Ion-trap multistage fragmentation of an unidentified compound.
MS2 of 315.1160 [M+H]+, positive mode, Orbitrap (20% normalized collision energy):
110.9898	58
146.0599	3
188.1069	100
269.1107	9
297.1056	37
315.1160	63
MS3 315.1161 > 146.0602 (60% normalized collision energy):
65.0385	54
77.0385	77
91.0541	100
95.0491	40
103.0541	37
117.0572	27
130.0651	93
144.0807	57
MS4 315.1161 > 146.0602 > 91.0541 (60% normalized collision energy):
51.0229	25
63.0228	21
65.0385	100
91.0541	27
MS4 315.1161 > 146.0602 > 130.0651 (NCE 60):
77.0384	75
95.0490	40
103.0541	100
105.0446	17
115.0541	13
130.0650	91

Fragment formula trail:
C17H19N2O2S+ -(C8H11NOS)-> C9H8NO+ -(C2HNO)-> C7H7+
C17H19N2O2S+ -(C8H11NOS)-> C9H8NO+ -(O)-> C9H8N+
Neutral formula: C17H18N2O2S
What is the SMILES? Cc1cc(C)cc(N2CCC(NC(=O)c3cccs3)C2=O)c1
Any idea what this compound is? N-[1-(3,5-dimethylphenyl)-2-oxopyrrolidin-3-yl]thiophene-2-carboxamide
